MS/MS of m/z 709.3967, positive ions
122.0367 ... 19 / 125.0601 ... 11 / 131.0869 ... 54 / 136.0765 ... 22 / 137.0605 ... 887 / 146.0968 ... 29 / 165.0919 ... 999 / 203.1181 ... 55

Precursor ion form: [2M+H]+. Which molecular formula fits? C21H26N2O3. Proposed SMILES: CCOc1ccc(CNC(=O)NC2Cc3ccccc3C2C)cc1OC. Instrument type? Bruker timsTOF Pro 2. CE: 60 eV. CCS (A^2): 270.1.
